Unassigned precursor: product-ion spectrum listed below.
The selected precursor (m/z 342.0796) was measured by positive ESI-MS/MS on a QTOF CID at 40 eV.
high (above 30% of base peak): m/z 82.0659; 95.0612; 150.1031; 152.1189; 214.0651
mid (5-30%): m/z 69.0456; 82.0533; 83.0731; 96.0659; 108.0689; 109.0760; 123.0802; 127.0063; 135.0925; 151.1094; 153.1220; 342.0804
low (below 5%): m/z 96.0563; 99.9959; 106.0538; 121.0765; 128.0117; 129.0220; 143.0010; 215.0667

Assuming [M+H]+, subtracting the adduct gives 342.0796 - 1.0073 = 341.0723 Da for the neutral.
Accurate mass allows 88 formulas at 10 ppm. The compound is C13H16ClN5O2S (+2.9 ppm, 8 rings plus double bonds).
Major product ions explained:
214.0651 C8H12N3O2S+, loss of C5H5ClN2
152.1189 C8H14N3+, loss of C5H3ClN2O2S
150.1031 C8H12N3+, loss of C5H5ClN2O2S
135.0925 C8H11N2+, loss of C5H6ClN3O2S
127.0063 C5H4ClN2+, loss of C8H13N3O2S
108.0689 C6H8N2+, loss of C7H9ClN3O2S
95.0612 C5H7N2+, loss of C8H10ClN3O2S
82.0659 C5H8N+, loss of C8H9ClN4O2S
69.0456 C3H5N2+, loss of C10H12ClN3O2S
Candidate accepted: Nc1ncc(Cl)cc1S(=O)(=O)N1CCC(c2ncc[nH]2)CC1, C13H16ClN5O2S.
